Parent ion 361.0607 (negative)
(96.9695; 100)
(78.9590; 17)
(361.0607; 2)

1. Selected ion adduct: [M-H]-
2. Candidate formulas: C9H17Cl2FN6O4 (+2.0 ppm), C17H15ClN2O5 (+2.8 ppm), C10H17F2N2O8P (-3.0 ppm), C16H15N2O6P (+3.3 ppm); 70 CHNOPSFCl formulas within 5 ppm
3. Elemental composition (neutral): C16H15N2O6P
4. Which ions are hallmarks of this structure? 96.9695 = dihydrogen phosphate; 78.9590 = metaphosphate
5. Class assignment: Benzenoids > Benzene and substituted derivatives > Diphenylmethanes
6. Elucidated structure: O=C1NC(c2ccccc2)(c2ccccc2)C(=O)N1COP(=O)(O)O
7. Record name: Fosphenytoin
8. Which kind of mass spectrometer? Orbitrap ID-X
9. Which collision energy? 20% (normalized)
